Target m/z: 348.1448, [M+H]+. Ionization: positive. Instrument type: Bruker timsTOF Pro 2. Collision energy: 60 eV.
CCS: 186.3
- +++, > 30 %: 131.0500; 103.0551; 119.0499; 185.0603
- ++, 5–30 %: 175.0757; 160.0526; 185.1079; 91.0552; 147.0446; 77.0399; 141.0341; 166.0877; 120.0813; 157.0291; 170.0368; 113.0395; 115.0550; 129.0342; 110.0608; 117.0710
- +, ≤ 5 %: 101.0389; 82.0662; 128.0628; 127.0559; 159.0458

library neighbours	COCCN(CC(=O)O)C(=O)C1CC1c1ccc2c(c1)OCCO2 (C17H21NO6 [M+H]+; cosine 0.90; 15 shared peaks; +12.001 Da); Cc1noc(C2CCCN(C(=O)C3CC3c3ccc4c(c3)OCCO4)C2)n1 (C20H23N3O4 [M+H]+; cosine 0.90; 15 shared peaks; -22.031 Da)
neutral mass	347.1369
formula	C18H21NO6
diagnostic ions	91.0552 = benzyl/tropylium; 77.0399 = phenyl
groups	carboxylic acid; amide; alcohol; benzene ring; piperidine
smiles	O=C(C1CC1c1ccc2c(c1)OCCO2)N1CCC(O)(C(=O)O)CC1
